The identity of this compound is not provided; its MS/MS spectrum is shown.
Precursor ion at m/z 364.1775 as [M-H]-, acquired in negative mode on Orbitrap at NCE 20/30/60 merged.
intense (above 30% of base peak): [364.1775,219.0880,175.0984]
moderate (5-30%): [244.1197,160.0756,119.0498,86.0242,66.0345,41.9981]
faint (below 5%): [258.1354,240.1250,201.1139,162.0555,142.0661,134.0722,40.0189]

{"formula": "C20H23N5O2", "smiles": "Cc1nn(C)c(C)c1-c1cc(C(=O)N2CCOC(c3ccccc3)C2)[nH]n1"}
